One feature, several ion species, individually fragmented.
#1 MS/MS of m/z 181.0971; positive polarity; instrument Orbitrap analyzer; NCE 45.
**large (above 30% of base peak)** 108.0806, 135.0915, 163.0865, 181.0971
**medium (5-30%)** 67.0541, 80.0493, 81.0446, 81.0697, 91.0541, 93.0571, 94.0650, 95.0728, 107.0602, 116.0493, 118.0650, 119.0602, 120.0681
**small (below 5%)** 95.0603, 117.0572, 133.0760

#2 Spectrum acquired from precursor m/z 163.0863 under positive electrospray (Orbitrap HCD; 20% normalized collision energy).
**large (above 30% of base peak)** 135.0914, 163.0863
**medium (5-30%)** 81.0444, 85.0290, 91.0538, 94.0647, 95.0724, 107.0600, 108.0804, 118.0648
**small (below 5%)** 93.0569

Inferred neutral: 180.0898 from 181.0971 as [M+H]+, 180.0896 from 163.0863 as [M+H-H2O]+
Question: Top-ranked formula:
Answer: C9H12N2O2
Question: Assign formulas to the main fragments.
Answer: from the [M+H]+ precursor, 163.0865 C9H11N2O+; 135.0915 C8H11N2+; 118.0650 C8H8N+; 107.0602 C6H7N2+; 81.0446 C4H5N2+
Question: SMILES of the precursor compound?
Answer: O=C(O)c1n[nH]c2c1CCCCC2
